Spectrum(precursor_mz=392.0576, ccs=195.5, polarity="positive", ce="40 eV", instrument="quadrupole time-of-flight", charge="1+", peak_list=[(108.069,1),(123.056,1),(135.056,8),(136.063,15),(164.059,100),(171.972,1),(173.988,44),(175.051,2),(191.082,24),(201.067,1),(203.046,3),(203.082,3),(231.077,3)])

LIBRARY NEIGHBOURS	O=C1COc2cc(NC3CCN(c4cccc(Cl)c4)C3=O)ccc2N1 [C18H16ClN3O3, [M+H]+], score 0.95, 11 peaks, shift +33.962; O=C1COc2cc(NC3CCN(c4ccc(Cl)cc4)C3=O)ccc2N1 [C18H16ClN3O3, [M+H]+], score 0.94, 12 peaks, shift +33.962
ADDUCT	[M+H]+
CANDIDATE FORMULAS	C15H11F5N3O2P (-1.5 ppm), C17H9F4N5S (-3.0 ppm), C18H15Cl2N3O3 (+3.3 ppm), C12H13F4NO9 (-5.9 ppm), C12H17F3NO6PS (+9.4 ppm); 191 CHNOPSFCl formulas within 10 ppm
FORMULA	C18H15Cl2N3O3
FRAGMENTS	191.082 C10H11N2O2+, 173.988 C7H6Cl2N+, 135.056 C7H7N2O+
SMILES	c1c(NC2CCN(c3ccc(Cl)cc3Cl)C2=O)ccc2c1OCC(=O)N2
